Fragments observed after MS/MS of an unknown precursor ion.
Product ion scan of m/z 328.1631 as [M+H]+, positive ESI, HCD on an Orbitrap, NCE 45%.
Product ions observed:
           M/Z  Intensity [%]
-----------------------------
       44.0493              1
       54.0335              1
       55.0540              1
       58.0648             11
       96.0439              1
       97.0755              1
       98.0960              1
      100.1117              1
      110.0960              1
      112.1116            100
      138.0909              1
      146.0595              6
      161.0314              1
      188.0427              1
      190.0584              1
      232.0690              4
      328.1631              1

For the [M+H]+ case the neutral comes to 328.1631 - 1.0073 = 327.1558 Da.
formula_candidates=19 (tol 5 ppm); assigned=C16H20F3N3O; error=-0.1 ppm; rdbe=7
MS2 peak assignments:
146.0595 C9H8NO+, loss of C7H13F3N2
112.1116 C7H14N+, loss of C9H7F3N2O
58.0648 C3H8N+, loss of C13H13F3N2O
The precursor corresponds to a C16H20F3N3O species with structure O=C(CN1CCCCCC1)NN=Cc1cccc(C(F)(F)F)c1.
